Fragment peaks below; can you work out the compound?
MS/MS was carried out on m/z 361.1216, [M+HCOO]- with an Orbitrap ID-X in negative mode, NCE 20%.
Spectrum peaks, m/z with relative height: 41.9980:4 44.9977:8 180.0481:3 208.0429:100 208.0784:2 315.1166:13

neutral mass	316.1245
precursor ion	C18H21N2O4S-
fragments	315.1166 C17H19N2O2S-, 208.0429 C10H10NO2S-, 41.9980 CNO-
neutral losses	CH2O2 (formic acid from the adduct) to 315.1166
diagnostic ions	41.9980 = cyanate
formula	C17H20N2O2S
rdbe	9
groups	alcohol; urea; thioether; benzene ring
smiles	CSc1ccc(C(O)CNC(=O)Nc2ccccc2C)cc1
